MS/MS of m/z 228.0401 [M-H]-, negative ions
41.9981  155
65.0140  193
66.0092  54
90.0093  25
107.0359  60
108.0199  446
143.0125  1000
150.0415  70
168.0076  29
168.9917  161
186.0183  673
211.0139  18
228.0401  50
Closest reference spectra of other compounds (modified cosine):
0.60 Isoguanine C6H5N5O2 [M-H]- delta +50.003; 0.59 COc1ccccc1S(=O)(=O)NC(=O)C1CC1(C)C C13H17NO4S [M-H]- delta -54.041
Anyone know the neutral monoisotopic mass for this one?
229.0479
What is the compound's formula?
C6H8ClN7O
Structure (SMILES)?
NC(N)=NC(=O)c1nc(Cl)c(N)nc1N
Identity:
Amiloride
Instrument:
Orbitrap ID-X
Collision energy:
NCE 30%
